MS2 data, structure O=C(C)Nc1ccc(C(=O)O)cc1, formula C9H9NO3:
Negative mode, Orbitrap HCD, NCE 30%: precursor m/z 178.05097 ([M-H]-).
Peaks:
+, <5%:
41.00284	178.05013
++, 5-30%:
92.05002
+++, >30%:
134.06049
